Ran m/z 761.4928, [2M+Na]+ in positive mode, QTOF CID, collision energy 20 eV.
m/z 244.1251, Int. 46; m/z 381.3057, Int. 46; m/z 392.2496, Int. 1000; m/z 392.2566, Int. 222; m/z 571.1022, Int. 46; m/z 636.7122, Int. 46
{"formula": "C21H31N5O"}
